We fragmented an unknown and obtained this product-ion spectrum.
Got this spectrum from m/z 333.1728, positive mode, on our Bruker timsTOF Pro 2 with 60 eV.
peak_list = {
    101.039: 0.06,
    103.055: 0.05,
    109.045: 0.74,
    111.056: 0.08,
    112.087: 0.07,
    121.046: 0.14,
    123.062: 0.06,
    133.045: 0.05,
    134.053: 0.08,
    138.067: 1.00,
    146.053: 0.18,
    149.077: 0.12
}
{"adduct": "[M+H]+", "neutral_mass": "332.1649", "precursor_ion": "C17H22FN4O2+", "fragments": "149.077 C10H10F+; 146.053 C10H7F+; 138.067 C6H8N3O+; 134.053 C9H7F+; 123.062 C8H8F+; 121.046 C8H6F+; 112.087 C5H10N3+; 109.045 C7H6F+", "diagnostic_ions": "109.045 = fluorobenzyl", "formula": "C17H21FN4O2", "rdbe": "9", "groups": "amide, aniline nitrogen, benzene ring, pyrazole, aryl fluoride", "smiles": "c1cc(F)cc(C2(NC(=O)c3c(C)nn(C)c3N)CCOCC2)c1", "name": "5-amino-N-[4-(3-fluorophenyl)oxan-4-yl]-1,3-dimethyl-1H-pyrazole-4-carboxamide"}
